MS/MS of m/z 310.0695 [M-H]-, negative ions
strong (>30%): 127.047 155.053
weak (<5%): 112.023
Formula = C13H17N3O2S2
Precursor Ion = C13H16N3O2S2-
Smiles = COC(=O)c1csc(CSc2nnc(C(C)(C)C)[nH]2)c1
Instrument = Bruker timsTOF Pro 2
Collision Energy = 40 eV
Ccs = 176.8
